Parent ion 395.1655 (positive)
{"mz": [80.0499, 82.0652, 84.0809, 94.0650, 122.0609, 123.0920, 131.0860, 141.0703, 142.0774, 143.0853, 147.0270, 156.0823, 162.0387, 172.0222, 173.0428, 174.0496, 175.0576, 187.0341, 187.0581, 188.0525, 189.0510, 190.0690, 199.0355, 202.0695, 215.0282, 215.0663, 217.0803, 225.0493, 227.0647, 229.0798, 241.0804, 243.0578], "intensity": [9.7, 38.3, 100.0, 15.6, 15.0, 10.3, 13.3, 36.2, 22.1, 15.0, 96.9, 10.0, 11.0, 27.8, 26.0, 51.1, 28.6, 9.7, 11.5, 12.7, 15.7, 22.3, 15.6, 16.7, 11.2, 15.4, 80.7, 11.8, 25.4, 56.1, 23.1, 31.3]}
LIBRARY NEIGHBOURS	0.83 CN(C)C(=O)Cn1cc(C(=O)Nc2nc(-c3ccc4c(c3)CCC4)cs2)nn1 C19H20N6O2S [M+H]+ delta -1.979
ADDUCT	[M+H]+
NEUTRAL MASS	394.1576
CANDIDATE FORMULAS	C20H22N6OS (+1.6 ppm), C27H22O3 (+3.4 ppm), C25H24F2S (+3.9 ppm), C13H27N6O4PS (+7.6 ppm), C14H26F4N2O4S (+8.3 ppm); 129 CHNOPSFCl formulas within 10 ppm
FORMULA	C20H22N6OS
GROUPS	amide; secondary amine; benzene ring; piperidine; thiazole
SMILES	C1CCc2cc(-c3csc(NC(=O)c4cn(C5CCNCC5)nn4)n3)ccc21
INSTRUMENT	Bruker timsTOF Pro 2
COLLISION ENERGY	60 eV
CCS	207.4
